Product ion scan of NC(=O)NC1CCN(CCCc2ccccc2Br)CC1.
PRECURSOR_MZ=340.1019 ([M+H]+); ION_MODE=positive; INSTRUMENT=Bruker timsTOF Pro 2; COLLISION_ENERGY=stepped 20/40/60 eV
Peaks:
340.103 100 C15H23BrN3O+
98.097 99 C6H12N+
168.965 66 C7H6Br+
280.069 52 C14H19BrN+
297.096 49 C14H22BrN2+
96.081 13 C6H10N+
90.047 11 C7H6+
70.066 10 C4H8N+
111.104 8 C7H13N+
323.076 8 C15H20BrN2O+
117.070 6 C9H9+
84.081 6 C5H10N+
Ion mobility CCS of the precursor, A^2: 170.4
